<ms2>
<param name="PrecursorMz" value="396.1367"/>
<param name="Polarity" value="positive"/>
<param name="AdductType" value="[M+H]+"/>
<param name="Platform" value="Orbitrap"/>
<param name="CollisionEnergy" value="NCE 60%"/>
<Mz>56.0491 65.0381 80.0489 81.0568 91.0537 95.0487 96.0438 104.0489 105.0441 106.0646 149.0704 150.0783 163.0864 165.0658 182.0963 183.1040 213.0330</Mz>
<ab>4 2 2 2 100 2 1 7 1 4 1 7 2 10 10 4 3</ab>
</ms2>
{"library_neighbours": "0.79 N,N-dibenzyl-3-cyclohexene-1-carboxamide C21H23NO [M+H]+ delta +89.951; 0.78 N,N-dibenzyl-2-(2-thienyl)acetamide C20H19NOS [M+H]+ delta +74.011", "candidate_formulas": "C21H21N3O3S (-2.4 ppm), C14H26N3O6PS (+3.6 ppm), C12H28F2N3O3PS2 (+4.2 ppm), C14H28Cl2FNO6 (+4.2 ppm); 74 CHNOPSFCl formulas within 5 ppm", "formula": "C21H21N3O3S", "precursor_ion": "C21H22N3O3S+", "smiles": "O=C1NCCCn2cc(S(=O)(=O)N(Cc3ccccc3)c3ccccc3)cc21", "name": "N-BENZYL-1-OXO-N-PHENYL-1H,2H,3H,4H,5H-PYRROLO[1,2-A][1,4]DIAZEPINE-8-SULFONAMIDE"}
